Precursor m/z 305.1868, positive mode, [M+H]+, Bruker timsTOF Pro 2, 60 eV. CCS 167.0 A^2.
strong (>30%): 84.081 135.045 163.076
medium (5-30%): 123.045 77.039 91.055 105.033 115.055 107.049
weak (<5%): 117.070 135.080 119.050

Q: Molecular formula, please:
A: C17H24N2O3
Q: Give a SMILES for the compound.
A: C1CCC(N)CN1C(=O)CCc1ccc2c(c1)OCCCO2
